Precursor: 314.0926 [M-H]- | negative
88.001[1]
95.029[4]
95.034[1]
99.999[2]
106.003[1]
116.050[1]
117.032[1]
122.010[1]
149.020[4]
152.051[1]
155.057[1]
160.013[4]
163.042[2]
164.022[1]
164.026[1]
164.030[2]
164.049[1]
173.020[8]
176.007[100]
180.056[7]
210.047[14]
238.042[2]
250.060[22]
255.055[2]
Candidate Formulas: C14H13F4N3O (+1.3 ppm), C10H21NO8S (+3.5 ppm), C13H18ClF4NO (-4.5 ppm); 50 CHNOPSFCl formulas within 10 ppm
Formula: C14H13F4N3O
Fragments: 250.060 C12H7F3N3-, 210.047 C12H5FN3-, 176.007 C5HF3N3O-
Smiles: Cn1ncc(NC(=O)CCc2ccccc2F)c1C(F)(F)F
Instrument: Bruker timsTOF Pro 2
Collision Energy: 60 eV
Ccs: 167.0
